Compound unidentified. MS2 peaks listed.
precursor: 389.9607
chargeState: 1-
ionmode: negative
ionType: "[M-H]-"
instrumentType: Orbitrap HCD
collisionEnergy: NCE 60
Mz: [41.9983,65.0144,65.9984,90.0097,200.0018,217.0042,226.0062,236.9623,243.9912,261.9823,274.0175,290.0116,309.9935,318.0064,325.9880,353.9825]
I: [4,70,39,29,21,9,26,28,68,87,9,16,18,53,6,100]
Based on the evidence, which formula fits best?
C17H8Cl3N3O2
2D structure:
N#CC(=C(O)c1ccc(Cl)cc1Cl)c1nc2cc(Cl)ccc2c(=O)[nH]1
Substance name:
Ciliobrevin D
